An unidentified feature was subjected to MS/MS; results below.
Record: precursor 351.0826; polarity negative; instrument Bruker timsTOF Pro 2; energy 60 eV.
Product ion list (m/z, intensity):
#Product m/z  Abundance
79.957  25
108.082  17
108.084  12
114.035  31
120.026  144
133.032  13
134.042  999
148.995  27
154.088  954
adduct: [M-H]-
formula: C16H17FN2O4S
smiles: N#Cc1cc(F)ccc1CS(=O)(=O)N1CC2CCCC2C1C(=O)O
name: 2-[(2-cyano-4-fluorophenyl)methanesulfonyl]-octahydrocyclopenta[c]pyrrole-1-carboxylic acid
